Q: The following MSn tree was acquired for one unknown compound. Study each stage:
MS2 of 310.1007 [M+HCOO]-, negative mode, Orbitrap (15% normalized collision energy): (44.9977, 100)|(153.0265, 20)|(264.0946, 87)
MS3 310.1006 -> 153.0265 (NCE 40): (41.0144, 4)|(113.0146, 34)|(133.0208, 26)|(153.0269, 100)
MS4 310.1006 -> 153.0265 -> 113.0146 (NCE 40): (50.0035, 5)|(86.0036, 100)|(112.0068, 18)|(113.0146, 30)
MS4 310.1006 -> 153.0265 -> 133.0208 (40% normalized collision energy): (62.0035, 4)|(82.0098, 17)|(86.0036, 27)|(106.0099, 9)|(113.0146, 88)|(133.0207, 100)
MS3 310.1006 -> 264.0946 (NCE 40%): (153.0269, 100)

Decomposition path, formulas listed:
C14H14F2N3O3- -(C7H11NO3)-> C7H3F2N2- -(F2H2)-> C7HN2-
C14H14F2N3O3- -(C7H11NO3)-> C7H3F2N2- -(FH)-> C7H2FN2-
C14H14F2N3O3- -(CH2O2)-> C13H12F2N3O-
1. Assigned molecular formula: C13H13F2N3O
2. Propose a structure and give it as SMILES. O=C(CCn1cnc2cc(F)c(F)cc21)NC1CC1
